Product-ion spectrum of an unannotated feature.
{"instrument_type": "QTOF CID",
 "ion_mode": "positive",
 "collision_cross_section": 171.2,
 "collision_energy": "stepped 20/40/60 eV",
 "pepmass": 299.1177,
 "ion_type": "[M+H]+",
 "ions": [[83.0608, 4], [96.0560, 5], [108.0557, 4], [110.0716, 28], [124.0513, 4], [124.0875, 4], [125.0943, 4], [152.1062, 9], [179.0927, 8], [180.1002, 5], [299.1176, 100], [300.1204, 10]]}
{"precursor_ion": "C12H19N4O3S+", "formula": "C12H18N4O3S", "smiles": "Cn1cc(N2CCN(S(=O)(=O)C3(C)CC3)CC2=O)cn1", "name": "1-(1-methyl-1H-pyrazol-4-yl)-4-[(1-methylcyclopropyl)sulfonyl]piperazin-2-one"}
